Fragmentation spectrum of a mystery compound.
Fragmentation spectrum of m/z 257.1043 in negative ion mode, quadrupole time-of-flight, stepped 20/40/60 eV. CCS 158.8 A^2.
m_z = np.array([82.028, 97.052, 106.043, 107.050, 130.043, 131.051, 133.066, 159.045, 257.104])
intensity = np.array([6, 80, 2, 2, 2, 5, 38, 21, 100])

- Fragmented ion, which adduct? [M-H]-
- Monoisotopic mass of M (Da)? 258.1117
- What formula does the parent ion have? C13H13N4O2-
- Note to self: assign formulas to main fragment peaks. 159.045 C10H7O2-; 133.066 C9H9O-; 131.051 C9H7O-; 97.052 C3H5N4-; 82.028 C4H4NO-
- Suggest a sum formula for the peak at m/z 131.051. C9H7O-
- Lost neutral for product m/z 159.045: C3H6N4
- Which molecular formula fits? C13H14N4O2
- What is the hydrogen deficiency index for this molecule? 9
- Anyone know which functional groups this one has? amide; benzene ring
- Annotation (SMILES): Cn1ncnc1NC(=O)C1CCOc2ccccc21
